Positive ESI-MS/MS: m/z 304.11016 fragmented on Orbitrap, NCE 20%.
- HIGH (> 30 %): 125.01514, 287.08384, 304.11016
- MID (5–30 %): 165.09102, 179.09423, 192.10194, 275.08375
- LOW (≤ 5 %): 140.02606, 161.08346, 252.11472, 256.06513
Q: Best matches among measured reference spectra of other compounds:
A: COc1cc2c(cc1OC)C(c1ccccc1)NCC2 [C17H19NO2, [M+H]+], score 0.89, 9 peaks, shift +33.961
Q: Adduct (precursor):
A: [M+H]+
Q: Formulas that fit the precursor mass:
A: C17H18ClNO2 (+0.9 ppm), C8H14FN9OS (+0.9 ppm), C13H16F3N3S (+3.9 ppm), C9H16F3N3O5 (-4.4 ppm); 20 CHNOPSFCl formulas within 5 ppm
Q: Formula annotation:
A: C17H18ClNO2
Q: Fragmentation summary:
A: 287.08384 C17H16ClO2+; 275.08375 C16H16ClO2+; 179.09423 C10H13NO2+; 165.09102 C10H13O2+; 125.01514 C7H6Cl+
Q: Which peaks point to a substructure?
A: 125.01514 = chlorobenzyl
Q: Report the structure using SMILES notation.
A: COc1cc2c(cc1OC)C(c1ccc(Cl)cc1)NCC2
Q: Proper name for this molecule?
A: 1-(4-chlorophenyl)-6,7-dimethoxy-1,2,3,4-tetrahydroisoquinoline
